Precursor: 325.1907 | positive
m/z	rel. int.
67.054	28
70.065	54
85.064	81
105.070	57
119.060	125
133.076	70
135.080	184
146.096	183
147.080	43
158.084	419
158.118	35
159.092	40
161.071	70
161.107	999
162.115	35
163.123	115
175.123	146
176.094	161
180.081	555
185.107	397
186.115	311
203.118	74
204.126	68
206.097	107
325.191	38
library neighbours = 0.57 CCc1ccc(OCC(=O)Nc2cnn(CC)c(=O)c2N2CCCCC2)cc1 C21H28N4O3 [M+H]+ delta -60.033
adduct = [M+H]+
candidate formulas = C20H24N2O2 (-1.1 ppm), C12H26ClFN6O (-2.0 ppm), C13H24N8S (-3.2 ppm), C13H21FN8O (+3.7 ppm), C15H27F3N2S (-4.0 ppm); 13 CHNOPSFCl formulas within 5 ppm
formula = C20H24N2O2
smiles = Cc1cccc(OCC(=O)Nc2ccccc2N2CCCC2)c1C
instrument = Orbitrap ID-X
collision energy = NCE 45%
